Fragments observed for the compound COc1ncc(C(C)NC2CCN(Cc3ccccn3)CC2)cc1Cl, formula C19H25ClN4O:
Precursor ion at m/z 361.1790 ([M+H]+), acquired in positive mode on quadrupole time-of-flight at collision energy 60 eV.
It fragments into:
mz,intensity,formula
77.0389,15,C6H5+
92.0502,56,C6H6N+
101.0156,62,
106.0656,49,C7H8N+
107.0733,91,C7H9N+
121.0768,21,C7H9N2+
127.0186,18,
134.0605,27,C8H8NO+
135.0680,60,
142.0420,54,C7H9ClN+
155.0137,69,
170.0374,100,C8H9ClNO+
CCS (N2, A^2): 190.6
